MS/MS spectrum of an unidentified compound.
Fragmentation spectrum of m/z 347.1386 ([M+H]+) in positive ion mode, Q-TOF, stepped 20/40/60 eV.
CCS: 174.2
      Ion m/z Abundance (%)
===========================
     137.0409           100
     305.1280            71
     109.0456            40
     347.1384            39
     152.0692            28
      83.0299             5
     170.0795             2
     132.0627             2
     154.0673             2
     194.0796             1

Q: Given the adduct [M+H]+, what is the neutral mass? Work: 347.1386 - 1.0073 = 346.1313 Da.
My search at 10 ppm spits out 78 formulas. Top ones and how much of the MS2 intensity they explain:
C11H16F2N8O3 -0.1 ppm, 100%
C9H18F4N8S +0.6 ppm, 100%
C13H19F5N2O3 -0.8 ppm, 100%
C16H18F4N2O2 +2.6 ppm, 100%
C14H15FN8O2 +3.2 ppm, 100%
Fragment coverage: C16H18F4N2O2 equals C11H16F2N8O3. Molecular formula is C16H18F4N2O2 (+2.6 ppm, RDBE 7).
Reading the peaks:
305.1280 C14H17F4N2O+, loss of ketene (C2H2O)
152.0692 C6H9F3N+, loss of C10H10FNO2
Rough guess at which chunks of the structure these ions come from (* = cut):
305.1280 *N1CC(NC(=O)c2ccc(C)c(F)c2)CCC1C(F)(F)F
152.0692 *C1CCC(C(F)(F)F)N(*)C1
Our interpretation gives N-[1-acetyl-6-(trifluoromethyl)piperidin-3-yl]-3-fluoro-4-methylbenzamide (C16H18F4N2O2): CC(=O)N1CC(NC(=O)c2ccc(C)c(F)c2)CCC1C(F)(F)F
